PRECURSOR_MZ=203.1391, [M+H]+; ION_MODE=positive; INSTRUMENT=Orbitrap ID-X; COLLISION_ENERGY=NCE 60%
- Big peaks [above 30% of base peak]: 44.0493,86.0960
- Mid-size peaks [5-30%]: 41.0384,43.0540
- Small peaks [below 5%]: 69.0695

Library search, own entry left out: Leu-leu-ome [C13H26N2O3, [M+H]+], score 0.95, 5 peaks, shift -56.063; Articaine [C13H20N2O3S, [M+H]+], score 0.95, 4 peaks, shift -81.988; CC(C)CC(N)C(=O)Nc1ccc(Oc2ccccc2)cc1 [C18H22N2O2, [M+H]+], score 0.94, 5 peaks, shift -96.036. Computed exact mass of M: 202.1317. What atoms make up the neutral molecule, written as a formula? C9H18N2O3. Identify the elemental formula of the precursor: C9H19N2O3+. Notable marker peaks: 86.0960 = leucine/isoleucine immonium. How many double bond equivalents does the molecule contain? 2. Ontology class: Carboxylic acids and derivatives. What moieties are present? carboxylic acid; amide; primary amine. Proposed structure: CC(C)CC(N)C(=O)NC(C)C(=O)O. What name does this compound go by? L-Leucyl-L-alanine.
